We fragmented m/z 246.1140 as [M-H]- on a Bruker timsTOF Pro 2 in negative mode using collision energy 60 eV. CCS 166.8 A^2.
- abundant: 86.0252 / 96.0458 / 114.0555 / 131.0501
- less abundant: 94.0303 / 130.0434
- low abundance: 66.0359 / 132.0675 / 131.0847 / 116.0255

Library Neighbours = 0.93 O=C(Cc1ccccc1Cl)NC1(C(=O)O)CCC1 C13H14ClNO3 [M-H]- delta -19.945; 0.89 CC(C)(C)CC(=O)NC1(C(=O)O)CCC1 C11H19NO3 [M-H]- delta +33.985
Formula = C14H17NO3
Precursor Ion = C14H16NO3-
Fragments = 114.0555 C5H8NO2-, 96.0458 C5H6NO-, 86.0252 C3H4NO2-
Rdbe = 7
Smiles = c1cc(C)ccc1CC(=O)NC1(C(=O)O)CCC1
